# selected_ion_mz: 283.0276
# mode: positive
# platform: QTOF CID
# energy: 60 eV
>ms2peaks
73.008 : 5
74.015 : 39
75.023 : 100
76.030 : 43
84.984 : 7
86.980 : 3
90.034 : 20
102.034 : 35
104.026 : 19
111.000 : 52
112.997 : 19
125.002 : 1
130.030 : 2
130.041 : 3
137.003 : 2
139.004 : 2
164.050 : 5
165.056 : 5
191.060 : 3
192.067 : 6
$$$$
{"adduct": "[M+H-NH3]+", "formula": "C15H10ClN3O2", "smiles": "NC(=O)c1ccccc1-c1nc(-c2cccc(Cl)c2)no1", "name": "2-[3-(3-chlorophenyl)-1,2,4-oxadiazol-5-yl]benzamide"}
